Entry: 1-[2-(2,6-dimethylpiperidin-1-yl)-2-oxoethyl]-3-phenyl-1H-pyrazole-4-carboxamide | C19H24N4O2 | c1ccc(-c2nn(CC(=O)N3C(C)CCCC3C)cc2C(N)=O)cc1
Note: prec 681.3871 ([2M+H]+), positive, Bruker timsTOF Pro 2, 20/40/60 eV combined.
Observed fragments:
341.1974 100
245.1028 4
228.0793 3
200.0848 4
173.0720 3
139.0984 9
105.0722 3
CCS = 262.9
